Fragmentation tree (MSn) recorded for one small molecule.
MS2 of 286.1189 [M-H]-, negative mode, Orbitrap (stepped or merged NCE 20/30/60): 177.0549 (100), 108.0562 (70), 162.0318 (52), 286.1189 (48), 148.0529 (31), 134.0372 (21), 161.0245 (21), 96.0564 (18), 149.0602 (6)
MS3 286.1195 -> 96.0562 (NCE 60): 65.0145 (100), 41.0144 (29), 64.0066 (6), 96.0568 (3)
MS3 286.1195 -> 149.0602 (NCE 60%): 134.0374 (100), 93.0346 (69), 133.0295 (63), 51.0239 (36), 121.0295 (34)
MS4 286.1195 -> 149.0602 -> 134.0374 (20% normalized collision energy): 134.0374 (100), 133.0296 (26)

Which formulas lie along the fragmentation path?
C15H16N3O3- -(C11H10O3)-> C4H6N3-
C15H16N3O3- -(C6H7N3O)-> C9H9O2- -(CH3)-> C8H6O2-
Formula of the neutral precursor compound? C15H17N3O3. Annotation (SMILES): COc1ccc2c(c1)CC(C(=O)Nc1cc(C)[nH]n1)CO2.
